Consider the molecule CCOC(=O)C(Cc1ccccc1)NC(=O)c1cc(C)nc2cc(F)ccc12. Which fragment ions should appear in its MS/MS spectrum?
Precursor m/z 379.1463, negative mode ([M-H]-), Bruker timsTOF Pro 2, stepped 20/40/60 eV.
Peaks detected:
strong (>30%): 333.106 215.063 198.058 160.057
medium (5-30%): 379.144 243.055 199.068 199.057 179.059 159.048 116.051
Collision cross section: 208.7
